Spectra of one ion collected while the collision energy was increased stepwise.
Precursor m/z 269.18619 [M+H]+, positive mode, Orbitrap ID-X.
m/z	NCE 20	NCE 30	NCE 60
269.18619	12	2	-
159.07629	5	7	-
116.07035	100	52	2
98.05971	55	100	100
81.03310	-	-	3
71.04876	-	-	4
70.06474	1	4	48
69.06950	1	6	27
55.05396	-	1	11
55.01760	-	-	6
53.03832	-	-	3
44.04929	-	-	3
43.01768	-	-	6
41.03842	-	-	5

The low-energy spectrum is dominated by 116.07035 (C5H10NO2+), the high-energy spectrum by 98.05971 (C5H8NO+).
FORMULA	C14H24N2O3
SMILES	CC(NC(=O)NC1CC(C(=O)O)C1)C1CCCCC1
